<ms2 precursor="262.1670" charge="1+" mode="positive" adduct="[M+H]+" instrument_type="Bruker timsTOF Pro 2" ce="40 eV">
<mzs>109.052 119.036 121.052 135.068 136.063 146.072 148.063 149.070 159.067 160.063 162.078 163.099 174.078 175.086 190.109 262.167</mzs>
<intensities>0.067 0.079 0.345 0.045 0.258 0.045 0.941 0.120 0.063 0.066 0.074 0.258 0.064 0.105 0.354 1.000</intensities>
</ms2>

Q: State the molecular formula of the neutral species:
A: C13H19N5O
Q: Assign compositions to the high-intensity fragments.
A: 190.109 C9H12N5+, 148.063 C6H6N5+, 136.063 C5H6N5+, 121.052 C5H5N4+, 119.036 C5H3N4+
Q: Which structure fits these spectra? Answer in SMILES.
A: CCC1CN(c2ncnc3[nH]ncc23)CC(CC)O1
Q: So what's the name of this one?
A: 2,6-diethyl-4-{1H-pyrazolo[3,4-d]pyrimidin-4-yl}morpholine
